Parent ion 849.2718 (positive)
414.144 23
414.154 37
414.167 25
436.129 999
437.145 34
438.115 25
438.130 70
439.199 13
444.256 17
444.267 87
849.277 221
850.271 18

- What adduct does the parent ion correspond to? [2M+Na]+
- Neutral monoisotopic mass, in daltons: 413.1409
- What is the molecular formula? C21H23N3O4S
- Elemental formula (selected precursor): C42H46N6NaO8S2+
- MS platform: Bruker timsTOF Pro 2
- Collision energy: 20 eV
- Collision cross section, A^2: 289.0
